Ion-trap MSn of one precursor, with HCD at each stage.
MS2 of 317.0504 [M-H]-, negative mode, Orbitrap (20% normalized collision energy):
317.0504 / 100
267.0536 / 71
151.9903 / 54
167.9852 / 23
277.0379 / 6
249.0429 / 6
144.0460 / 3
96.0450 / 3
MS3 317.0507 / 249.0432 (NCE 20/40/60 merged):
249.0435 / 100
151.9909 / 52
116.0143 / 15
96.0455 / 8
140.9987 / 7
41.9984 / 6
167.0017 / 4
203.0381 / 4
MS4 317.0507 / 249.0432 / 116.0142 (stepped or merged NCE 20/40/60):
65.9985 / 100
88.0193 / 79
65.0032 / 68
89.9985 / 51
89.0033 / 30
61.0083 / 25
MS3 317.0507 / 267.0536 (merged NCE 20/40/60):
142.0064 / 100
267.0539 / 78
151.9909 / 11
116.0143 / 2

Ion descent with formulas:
C13H12ClF2N2O3-, minus CH2F2O gives C12H10ClN2O2-, minus C5H8ClNO gives C7H2NO-
C13H12ClF2N2O3-, minus CF2 gives C12H12ClN2O3-
From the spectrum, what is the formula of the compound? C13H13ClF2N2O3
Proposed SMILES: O=C1CCCC(C(=O)Nc2ccc(Cl)cc2OC(F)F)N1
